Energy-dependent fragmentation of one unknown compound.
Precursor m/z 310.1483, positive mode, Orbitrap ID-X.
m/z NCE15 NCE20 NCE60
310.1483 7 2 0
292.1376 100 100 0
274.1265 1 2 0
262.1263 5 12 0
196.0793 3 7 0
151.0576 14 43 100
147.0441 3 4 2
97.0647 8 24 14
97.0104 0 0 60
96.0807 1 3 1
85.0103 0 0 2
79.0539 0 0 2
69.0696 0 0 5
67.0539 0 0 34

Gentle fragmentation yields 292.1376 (C16H22NO2S+) as the main ion, while stronger fragmentation makes 151.0576 (C9H11S+) the main ion.
adduct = [M+H]+
fragments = 292.1376 C16H22NO2S+, 262.1263 C15H20NOS+, 151.0576 C9H11S+, 97.0647 C6H9O+, 97.0104 C5H5S+, 67.0539 C5H7+
formula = C16H23NO3S
smiles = O=C(NCC1(O)CCOCC1)C1(c2cccs2)CCCC1
